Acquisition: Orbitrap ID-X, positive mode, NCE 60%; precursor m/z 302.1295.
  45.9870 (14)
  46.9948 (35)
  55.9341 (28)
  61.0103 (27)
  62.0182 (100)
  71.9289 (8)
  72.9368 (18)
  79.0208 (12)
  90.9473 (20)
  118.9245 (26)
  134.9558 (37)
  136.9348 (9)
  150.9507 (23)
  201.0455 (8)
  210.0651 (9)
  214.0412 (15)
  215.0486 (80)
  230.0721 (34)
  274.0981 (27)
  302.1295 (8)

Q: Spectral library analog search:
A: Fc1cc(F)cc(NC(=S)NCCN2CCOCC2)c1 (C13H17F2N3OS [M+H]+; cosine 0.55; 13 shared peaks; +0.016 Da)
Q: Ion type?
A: [M+H]+
Q: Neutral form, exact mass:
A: 301.1227
Q: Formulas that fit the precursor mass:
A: C9H24N3O4PS (-1.0 ppm), C16H16FN3O2 (-1.4 ppm), C8H18ClF2N7O (-2.4 ppm), C11H25ClNO4P (+4.2 ppm), C10H22Cl2FN5 (-4.7 ppm); 19 CHNOPSFCl formulas within 5 ppm
Q: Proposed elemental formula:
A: C16H16FN3O2
